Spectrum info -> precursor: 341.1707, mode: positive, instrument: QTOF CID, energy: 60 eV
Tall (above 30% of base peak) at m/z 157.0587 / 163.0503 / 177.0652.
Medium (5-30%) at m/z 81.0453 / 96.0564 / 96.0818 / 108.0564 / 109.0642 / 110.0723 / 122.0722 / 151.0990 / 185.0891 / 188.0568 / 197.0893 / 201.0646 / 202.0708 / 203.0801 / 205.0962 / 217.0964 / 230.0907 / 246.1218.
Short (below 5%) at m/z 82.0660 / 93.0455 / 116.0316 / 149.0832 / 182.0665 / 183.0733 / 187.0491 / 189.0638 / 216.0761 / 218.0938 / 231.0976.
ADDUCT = [M+H]+
FORMULA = C15H19F3N6
SMILES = FC(F)(F)c1cn(C)c(C2CCCN(Cc3nccc(N)n3)C2)n1
